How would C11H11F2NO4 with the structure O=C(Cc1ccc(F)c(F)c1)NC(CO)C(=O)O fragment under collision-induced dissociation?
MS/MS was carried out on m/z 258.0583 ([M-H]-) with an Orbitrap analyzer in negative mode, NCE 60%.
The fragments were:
     Ion m/z          int          Ion
======================================
      74.024          999     C2H4NO2-
     104.035          344     C3H6NO3-
     127.036          176      C7H5F2-
      72.009          131     C2H2NO2-
     153.015          120
     107.030           35       C7H4F-
      41.998           30         CNO-
